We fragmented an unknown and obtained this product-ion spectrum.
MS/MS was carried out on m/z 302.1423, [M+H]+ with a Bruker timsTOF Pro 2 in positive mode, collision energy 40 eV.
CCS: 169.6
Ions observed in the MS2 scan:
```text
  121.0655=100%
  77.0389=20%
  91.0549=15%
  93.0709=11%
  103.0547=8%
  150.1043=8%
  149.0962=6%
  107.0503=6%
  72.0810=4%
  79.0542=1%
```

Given [M+H]+, one obtains M = 302.1423 - 1.0073 = 301.1350 Da.
Of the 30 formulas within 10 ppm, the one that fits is C14H23NO4S (+0.8 ppm, RDBE 4).
Interpretation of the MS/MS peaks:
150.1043 C10H14O+, loss of C4H10NO3S
149.0962 C10H13O+, loss of C4H11NO3S
121.0655 C8H9O+, loss of C6H15NO3S
103.0547 C8H7+, loss of C6H17NO4S
93.0709 C7H9+, loss of C7H15NO4S
91.0549 C7H7+, loss of C7H17NO4S
77.0389 C6H5+, loss of C8H19NO4S; phenyl
These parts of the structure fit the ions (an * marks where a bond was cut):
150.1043 *c1cc(OCC)c(C)cc1C
149.0962 *c1cc(OCC)c(C)cc1C
121.0655 *Oc1cc(*)c(C)cc1C
103.0547 *c1cc(*)c(C)cc1C
Top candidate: 5-ethoxy-N-(1-hydroxybutan-2-yl)-2,4-dimethylbenzene-1-sulfonamide, C14H23NO4S, SMILES CCOc1cc(S(=O)(=O)NC(CC)CO)c(C)cc1C
Configuration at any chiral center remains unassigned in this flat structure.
